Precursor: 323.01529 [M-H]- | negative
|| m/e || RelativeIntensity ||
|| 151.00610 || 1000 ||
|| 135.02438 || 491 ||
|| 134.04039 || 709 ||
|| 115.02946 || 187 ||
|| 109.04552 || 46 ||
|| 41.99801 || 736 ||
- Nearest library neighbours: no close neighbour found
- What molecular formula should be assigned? C15H11Cl2FN2O
- Identify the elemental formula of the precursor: C15H10Cl2FN2O-
- Which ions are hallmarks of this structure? 41.99801 = cyanate
- SMILES: O=C(Cc1ccc(F)cc1)NN=Cc1ccc(Cl)cc1Cl
- MS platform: Orbitrap ID-X
- Collision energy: 60% (normalized)
